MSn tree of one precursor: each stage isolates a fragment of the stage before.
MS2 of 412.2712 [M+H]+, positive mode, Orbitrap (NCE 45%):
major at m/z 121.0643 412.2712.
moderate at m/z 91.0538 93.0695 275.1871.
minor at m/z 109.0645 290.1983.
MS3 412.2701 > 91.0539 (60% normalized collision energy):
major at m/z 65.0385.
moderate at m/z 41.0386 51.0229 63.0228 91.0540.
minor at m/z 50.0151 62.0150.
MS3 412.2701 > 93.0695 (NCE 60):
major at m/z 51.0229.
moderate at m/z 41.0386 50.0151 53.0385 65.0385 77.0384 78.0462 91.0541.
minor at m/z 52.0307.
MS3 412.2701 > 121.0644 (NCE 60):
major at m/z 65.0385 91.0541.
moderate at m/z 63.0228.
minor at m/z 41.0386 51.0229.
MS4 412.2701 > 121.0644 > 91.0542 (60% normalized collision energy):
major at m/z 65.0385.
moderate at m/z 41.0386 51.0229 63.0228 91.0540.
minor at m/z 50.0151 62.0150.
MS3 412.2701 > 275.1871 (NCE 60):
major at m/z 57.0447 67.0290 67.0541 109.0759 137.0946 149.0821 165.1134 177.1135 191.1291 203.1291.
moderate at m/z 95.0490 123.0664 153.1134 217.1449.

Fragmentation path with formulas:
C23H34N5O2+ -(C16H27N5O2)-> C7H7+
C23H34N5O2+ -(C16H25N5O2)-> C7H9+
C23H34N5O2+ -(C15H25N5O)-> C8H9O+ -(CH2O)-> C7H7+
C23H34N5O2+ -(C8H11NO)-> C15H23N4O+
Molecular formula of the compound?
C23H33N5O2
Best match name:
N-[(2-METHOXYPHENYL)METHYL]-3-{1-[6-(PROPYLAMINO)PYRIMIDIN-4-YL]PIPERIDIN-4-YL}PROPANAMIDE
Suggested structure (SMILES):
CCCNc1cc(N2CCC(CCC(=O)NCc3ccccc3OC)CC2)ncn1
